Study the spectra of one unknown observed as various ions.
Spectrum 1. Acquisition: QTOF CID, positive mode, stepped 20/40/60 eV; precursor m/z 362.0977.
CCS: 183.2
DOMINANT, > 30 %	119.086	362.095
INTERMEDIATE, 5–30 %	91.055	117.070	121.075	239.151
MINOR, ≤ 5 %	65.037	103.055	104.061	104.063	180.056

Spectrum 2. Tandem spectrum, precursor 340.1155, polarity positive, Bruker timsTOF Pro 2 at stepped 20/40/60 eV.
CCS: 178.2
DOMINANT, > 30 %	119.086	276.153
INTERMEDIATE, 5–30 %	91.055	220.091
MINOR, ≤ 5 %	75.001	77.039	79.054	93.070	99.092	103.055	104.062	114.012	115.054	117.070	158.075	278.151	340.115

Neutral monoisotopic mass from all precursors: 339.1085 from 362.0977 as [M+Na]+; 339.1082 from 340.1155 as [M+H]+.
1. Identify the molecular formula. C15H21N3O2S2
2. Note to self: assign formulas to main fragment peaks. from the [M+Na]+ precursor, 119.086 C9H11+; 117.070 C9H9+; 91.055 C7H7+
3. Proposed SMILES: Cc1cccc(C)c1CS(=O)(=O)c1nnc(NCC(C)C)s1
